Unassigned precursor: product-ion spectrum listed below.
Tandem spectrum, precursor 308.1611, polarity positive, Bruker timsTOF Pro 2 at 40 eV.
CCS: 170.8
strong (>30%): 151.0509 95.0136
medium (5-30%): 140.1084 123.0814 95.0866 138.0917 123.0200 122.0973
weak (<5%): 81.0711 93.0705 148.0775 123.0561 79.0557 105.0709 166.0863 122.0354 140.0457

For [M+H]+ the neutral molecule weighs 308.1611 - 1.0073 = 307.1538.
The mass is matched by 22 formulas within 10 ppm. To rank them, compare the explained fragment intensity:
C15H21N3O4 +2.0 ppm, 100%
C14H24F2NO2P +8.3 ppm, 96%
C13H18FN7O -6.1 ppm, 72%
Note: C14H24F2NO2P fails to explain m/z 123.0200, but C15H21N3O4 accounts for it as C5H3N2O2+.
Final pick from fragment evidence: C15H21N3O4, at +2.0 ppm, RDBE 7.
Diagnostic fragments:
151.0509 C7H7N2O2+, loss of C8H15NO2
140.1084 C8H14NO+, loss of C7H8N2O3
138.0917 C8H12NO+, loss of C7H10N2O3
123.0814 C8H11O+, loss of C7H11N3O3
123.0200 C5H3N2O2+, loss of C10H19NO2
95.0866 C7H11+, loss of C8H11N3O4
95.0136 C5H3O2+, loss of C10H19N3O2
Q: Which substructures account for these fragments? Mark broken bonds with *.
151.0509 *C(=O)c1ccc(=O)n(CC)n1
123.0200 *C(=O)c1ccc(=O)n(*)n1
The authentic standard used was 3-[1-(1-ethyl-6-oxo-1,6-dihydropyridazine-3-carbonyl)piperidin-2-yl]propanoic acid, C15H21N3O4, SMILES CCn1nc(C(=O)N2CCCCC2CCC(=O)O)ccc1=O.
